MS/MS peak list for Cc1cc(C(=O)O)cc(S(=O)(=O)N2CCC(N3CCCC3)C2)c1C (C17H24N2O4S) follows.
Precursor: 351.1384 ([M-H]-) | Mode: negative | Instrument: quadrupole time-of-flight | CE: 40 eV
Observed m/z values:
63.963 10 O2S-
64.970 19 HO2S-
203.086 100 C8H15N2O2S-
Ion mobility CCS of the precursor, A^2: 184.6
